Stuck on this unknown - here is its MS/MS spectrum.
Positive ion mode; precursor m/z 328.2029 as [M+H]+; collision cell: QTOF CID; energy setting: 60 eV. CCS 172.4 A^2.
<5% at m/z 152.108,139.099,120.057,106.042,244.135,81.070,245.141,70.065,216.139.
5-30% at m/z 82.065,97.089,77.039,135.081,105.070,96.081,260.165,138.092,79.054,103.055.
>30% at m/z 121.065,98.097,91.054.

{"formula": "C19H25N3O2", "smiles": "COc1cccc(CCC(=O)N2CCCCC2Cn2cccn2)c1"}
